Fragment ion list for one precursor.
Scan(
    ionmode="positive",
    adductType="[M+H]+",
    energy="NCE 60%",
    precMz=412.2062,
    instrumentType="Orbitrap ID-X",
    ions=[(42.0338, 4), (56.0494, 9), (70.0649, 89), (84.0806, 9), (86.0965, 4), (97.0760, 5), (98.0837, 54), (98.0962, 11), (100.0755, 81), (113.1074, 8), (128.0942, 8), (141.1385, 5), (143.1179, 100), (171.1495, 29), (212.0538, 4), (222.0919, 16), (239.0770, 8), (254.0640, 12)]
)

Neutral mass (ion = [M+H]+): 412.2062 - 1.0073 = 411.1989 Da.
41 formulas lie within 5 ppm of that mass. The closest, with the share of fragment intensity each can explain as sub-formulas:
C14H31FN7O2PS +1.9 ppm, 100%
C23H29N3O2S +2.1 ppm, 100%
C13H27F2N9O2S +3.1 ppm, 98%
Result: C23H29N3O2S (+2.1 ppm, RDBE 11). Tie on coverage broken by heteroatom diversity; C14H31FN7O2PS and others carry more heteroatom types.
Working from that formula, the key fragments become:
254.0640 C15H12NOS+, loss of C8H18N2O
222.0919 C15H12NO+, loss of C8H18N2OS
171.1495 C9H19N2O+, loss of C14H11NOS
143.1179 C7H15N2O+, loss of C16H15NOS
100.0755 C5H10NO+, loss of C18H20N2OS
98.0837 C5H10N2+, loss of C18H20NO2S
70.0649 C4H8N+, loss of C19H22N2O2S
Annotated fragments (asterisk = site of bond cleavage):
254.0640 *CN1c2ccccc2Sc2ccc(C(C)=O)cc21
171.1495 *CCCN1CCN(CCO)CC1
143.1179 *CN1CCN(CCO)CC1
Hit: Acetophenazine, C23H29N3O2S, CC(=O)c1ccc2c(c1)N(CCCN1CCN(CCO)CC1)c1ccccc1S2
